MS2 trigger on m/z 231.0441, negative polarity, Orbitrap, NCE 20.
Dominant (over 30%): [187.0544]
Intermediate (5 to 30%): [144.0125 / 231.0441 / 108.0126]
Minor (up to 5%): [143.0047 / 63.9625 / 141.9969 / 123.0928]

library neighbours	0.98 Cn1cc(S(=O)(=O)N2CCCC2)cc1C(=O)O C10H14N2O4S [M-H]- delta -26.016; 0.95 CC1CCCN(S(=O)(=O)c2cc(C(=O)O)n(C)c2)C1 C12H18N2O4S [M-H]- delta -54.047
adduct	[M-H]-
formula	C8H12N2O4S
precursor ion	C8H11N2O4S-
fragments	187.0544 C7H11N2O2S-; 144.0125 C5H6NO2S-; 108.0126 C2H6NO2S-
smiles	CN(C)S(=O)(=O)c1cc(C(=O)O)n(C)c1
